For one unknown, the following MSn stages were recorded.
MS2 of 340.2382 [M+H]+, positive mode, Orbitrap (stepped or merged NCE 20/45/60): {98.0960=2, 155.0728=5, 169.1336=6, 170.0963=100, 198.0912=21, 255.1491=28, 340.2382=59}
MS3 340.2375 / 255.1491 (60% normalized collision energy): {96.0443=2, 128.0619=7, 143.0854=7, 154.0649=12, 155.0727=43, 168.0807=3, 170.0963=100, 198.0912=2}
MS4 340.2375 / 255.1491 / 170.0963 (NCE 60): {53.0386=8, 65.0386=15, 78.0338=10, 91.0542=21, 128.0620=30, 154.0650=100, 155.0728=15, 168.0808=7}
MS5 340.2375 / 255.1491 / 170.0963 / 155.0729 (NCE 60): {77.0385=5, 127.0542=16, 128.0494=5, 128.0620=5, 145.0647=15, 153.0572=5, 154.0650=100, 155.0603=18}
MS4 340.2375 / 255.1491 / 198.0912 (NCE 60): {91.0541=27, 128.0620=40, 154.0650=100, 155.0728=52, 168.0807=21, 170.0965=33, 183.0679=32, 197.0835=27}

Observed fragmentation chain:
C21H30N3O+, minus C5H11N gives C16H19N2O+, minus C4H7NO gives C12H12N+, minus CH3 gives C11H9N+
C21H30N3O+, minus C5H11N gives C16H19N2O+, minus C3H7N gives C13H12NO+
formula	C21H29N3O
name	2-[1-(4-METHYLPHENYL)-1H-PYRROL-2-YL]-N-[3-(PIPERIDIN-1-YL)PROPYL]ACETAMIDE
smiles	C(=O)(Cc1cccn1-c1ccc(C)cc1)NCCCN1CCCCC1
